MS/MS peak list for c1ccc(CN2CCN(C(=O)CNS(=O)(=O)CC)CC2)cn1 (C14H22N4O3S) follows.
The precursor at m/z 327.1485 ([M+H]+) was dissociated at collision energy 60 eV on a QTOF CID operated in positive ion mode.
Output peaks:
65.0396   7
67.0555   5
78.0350   5
80.0508   6
84.0692   6
92.0502   65
93.0578   47
94.0657   100
CCS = 167.9
